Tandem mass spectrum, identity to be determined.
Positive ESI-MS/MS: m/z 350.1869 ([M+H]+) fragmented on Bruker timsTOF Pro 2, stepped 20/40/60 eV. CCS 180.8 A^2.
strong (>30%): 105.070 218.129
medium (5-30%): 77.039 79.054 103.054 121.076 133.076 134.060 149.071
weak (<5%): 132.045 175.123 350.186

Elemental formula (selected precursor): C21H24N3O2+. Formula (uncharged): C21H23N3O2. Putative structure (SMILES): Cc1ccccc1CC(=O)Nc1c(C)cccc1-c1nc(C(C)C)no1. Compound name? N-{2-methyl-6-[3-(propan-2-yl)-1,2,4-oxadiazol-5-yl]phenyl}-2-(2-methylphenyl)acetamide.
